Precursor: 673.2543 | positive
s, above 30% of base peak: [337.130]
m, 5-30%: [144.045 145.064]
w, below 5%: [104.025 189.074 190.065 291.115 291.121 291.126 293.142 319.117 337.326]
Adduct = [2M+H]+
Neutral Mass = 336.1222
Formula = C18H16N4O3
Precursor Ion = C36H33N8O6+
Smiles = O=C(NCC(C(=O)O)c1ccccc1)c1ccc(-n2ccnn2)cc1
Instrument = Bruker timsTOF Pro 2
Collision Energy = 20/40/60 eV combined
Ccs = 260.1
